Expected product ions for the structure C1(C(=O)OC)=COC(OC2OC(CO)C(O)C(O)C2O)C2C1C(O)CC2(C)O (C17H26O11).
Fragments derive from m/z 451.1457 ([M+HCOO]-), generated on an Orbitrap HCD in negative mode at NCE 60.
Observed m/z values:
(44.9978 1000) [CHO2-] (59.0135 56) [C2H3O2-] (68.9978 229) [C3HO2-] (71.0135 44) [C3H3O2-] (81.0342 23) [C5H5O-] (83.0499 40) [C5H7O-] (85.0292 26) [C4H5O2-] (97.0292 24) [C5H5O2-] (101.0241 838) [C4H5O3-] (109.0292 57) [C6H5O2-] (111.0084 24) [C5H3O3-] (123.0449 42) [C7H7O2-] (125.0241 71) [C6H5O3-] (167.0348 22) [C8H7O4-]
